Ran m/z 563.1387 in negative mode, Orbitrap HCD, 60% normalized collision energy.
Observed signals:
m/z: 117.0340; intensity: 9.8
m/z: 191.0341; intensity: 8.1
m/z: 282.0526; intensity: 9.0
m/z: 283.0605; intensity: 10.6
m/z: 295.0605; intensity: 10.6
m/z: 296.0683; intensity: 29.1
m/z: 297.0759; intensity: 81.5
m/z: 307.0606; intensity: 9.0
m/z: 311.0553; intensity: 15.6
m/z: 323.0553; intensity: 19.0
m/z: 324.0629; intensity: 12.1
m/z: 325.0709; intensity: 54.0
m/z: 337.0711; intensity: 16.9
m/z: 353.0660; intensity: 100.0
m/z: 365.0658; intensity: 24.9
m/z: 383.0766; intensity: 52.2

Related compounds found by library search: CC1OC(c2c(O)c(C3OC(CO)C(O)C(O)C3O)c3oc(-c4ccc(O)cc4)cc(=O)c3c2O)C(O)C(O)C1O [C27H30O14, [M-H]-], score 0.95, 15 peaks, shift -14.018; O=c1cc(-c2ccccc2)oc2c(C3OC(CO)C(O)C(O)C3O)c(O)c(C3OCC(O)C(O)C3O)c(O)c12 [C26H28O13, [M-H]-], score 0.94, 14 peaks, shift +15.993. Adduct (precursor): [M-H]-. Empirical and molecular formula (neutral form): C26H28O14. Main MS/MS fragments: 383.0766 C20H15O8-, 353.0660 C19H13O7-, 325.0709 C18H13O6-, 297.0759 C17H13O5-, 296.0683 C17H12O5-. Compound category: Flavonoids / Flavonoid glycosides. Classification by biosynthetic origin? Shikimates and Phenylpropanoids > Flavonoids. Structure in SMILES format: c1cc(-c2cc(=O)c3c(O)c(C4OCC(O)C(O)C4O)c(O)c(C4OC(CO)C(O)C(O)C4O)c3o2)ccc1O. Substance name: Vicenin-1. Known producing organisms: Passiflora incarnata, Vicia faba, Vitex polygama, Trigonella foenum-graecum, among others.
